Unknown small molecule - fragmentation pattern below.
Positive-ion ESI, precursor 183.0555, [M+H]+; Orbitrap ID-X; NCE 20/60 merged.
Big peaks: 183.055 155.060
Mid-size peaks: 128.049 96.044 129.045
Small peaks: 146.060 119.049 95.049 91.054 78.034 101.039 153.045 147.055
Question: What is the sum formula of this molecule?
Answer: C11H6N2O
Question: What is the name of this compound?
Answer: 1,8-Diazafluoren-9-one
Question: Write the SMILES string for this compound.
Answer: O=C1c2ncccc2-c2cccnc21
